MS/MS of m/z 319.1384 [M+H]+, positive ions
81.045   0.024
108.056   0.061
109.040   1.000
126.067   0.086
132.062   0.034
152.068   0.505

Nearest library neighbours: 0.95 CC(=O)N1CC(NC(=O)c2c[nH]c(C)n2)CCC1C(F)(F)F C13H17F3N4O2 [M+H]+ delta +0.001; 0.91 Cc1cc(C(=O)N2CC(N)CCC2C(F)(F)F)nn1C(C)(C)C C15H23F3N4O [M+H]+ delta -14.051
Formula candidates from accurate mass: C16H19FN4S (-1.0 ppm), C13H17F3N4O2 (+2.4 ppm), C8H18ClF3N8 (+5.1 ppm), C16H24F2S2 (+7.5 ppm), C9H24Cl2N6O2 (-8.3 ppm); 44 CHNOPSFCl formulas within 10 ppm
Deduce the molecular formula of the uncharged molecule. C13H17F3N4O2
Molecular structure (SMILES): CC(=O)N1CC(NC(=O)c2cn(C)cn2)CCC1C(F)(F)F
MS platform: Bruker timsTOF Pro 2
Which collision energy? 40 eV
Collision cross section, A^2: 165.7
